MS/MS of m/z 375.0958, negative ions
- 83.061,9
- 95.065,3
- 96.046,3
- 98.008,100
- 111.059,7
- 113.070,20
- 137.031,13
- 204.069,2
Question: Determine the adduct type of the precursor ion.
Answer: [M-H]-
Question: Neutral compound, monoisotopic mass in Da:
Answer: 376.1028
Question: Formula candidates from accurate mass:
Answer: C24H18ClFO (+0.1 ppm), C17H20N4O2S2 (+0.8 ppm), C12H18F2N8S2 (-8.8 ppm); 143 CHNOPSFCl formulas within 10 ppm
Question: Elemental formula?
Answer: C17H20N4O2S2
Question: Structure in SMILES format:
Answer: Cc1csc(Sc2ccc(NC(=O)NC3CCCNC3=O)c(C)c2)n1
Question: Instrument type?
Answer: Bruker timsTOF Pro 2
Question: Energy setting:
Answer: 60 eV
Question: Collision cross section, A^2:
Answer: 200.0
